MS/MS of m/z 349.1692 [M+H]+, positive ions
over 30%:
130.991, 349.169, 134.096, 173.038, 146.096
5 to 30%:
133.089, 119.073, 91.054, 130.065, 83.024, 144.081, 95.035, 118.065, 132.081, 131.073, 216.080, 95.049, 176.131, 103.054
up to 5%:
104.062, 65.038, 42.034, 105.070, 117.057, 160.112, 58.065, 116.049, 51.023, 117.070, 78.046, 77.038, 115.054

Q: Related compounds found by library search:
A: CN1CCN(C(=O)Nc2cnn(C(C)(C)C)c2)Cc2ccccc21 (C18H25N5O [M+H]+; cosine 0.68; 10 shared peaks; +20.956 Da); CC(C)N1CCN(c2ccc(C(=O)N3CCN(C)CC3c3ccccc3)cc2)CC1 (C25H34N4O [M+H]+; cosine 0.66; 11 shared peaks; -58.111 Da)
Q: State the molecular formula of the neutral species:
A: C17H24N4O2S
Q: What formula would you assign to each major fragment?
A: 173.038 C6H9N2O2S+, 146.096 C10H12N+, 134.096 C9H12N+, 133.089 C9H11N+, 130.991 C3H3N2O2S+
Q: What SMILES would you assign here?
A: CC(C)n1cc(S(=O)(=O)N2CCN(C)CC2c2ccccc2)cn1
Q: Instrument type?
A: Orbitrap ID-X, MSn scans merged into one pseudo-MS2
Q: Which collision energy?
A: stepped or merged NCE 20/40/45/60
